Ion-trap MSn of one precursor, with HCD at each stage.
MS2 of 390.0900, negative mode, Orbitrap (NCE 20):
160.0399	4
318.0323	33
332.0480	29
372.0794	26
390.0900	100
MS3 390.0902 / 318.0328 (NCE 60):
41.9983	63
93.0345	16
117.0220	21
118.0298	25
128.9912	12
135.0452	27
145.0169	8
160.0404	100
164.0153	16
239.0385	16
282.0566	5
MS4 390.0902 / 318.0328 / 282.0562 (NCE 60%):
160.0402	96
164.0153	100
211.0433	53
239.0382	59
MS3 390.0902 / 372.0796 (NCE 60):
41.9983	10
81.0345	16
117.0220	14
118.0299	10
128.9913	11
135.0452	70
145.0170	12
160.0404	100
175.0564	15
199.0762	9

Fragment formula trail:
C20H18ClFNO4-, minus CH9FO2 gives C19H9ClNO2-, minus ClH gives C19H8NO2-
C20H18ClFNO4-, minus H2O gives C20H16ClFNO3-
- PRECURSOR_TYPE: [M-H]-
- What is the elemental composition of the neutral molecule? C20H19ClFNO4
- Predicted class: Organoheterocyclic compounds > Benzopyrans > 1-benzopyrans
- SMILES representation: CC(=O)c1ccc2c(c1)C(NC(=O)c1ccc(F)c(Cl)c1)C(O)C(C)(C)O2
- Known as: Tonabersat
